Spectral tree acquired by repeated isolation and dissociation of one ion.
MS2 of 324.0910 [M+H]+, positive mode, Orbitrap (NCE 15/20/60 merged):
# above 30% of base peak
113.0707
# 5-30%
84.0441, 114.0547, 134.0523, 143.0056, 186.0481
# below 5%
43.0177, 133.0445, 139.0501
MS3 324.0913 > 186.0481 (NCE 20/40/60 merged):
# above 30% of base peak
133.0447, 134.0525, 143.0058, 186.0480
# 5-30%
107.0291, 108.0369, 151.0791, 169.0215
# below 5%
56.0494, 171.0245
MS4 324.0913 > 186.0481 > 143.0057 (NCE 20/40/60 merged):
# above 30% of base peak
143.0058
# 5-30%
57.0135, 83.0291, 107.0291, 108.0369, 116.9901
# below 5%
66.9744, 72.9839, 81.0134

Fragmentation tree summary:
C15H16ClFN3O2+ -(C6H6N2O2)-> C9H10ClFN+ -(C2H5N)-> C7H5ClF+
FORMULA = C15H15ClFN3O2
SMILES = c1(Cl)ccc(C2CC2NC(=O)NCc2cc(C)on2)cc1F
